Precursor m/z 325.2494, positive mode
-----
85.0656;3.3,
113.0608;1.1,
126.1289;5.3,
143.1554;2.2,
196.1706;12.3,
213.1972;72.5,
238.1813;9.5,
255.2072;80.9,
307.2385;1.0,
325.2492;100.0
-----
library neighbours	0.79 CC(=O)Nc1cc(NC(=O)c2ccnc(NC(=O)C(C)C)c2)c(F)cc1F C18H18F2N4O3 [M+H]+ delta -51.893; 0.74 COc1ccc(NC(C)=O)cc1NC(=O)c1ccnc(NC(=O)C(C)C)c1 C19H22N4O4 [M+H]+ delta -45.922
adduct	[M+H]+
neutral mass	324.2413
formula	C18H32N2O3
fragments	255.2072 C14H27N2O2+, 238.1813 C14H24NO2+, 213.1972 C12H25N2O+, 196.1706 C12H22NO+, 126.1289 C8H16N+, 85.0656 C5H9O+
groups	amide
smiles	CCCC(=O)NCC1CCC(CNC(=O)C2CCOCC2)CC1
instrument	Bruker timsTOF Pro 2
collision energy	20 eV
ccs	185.9
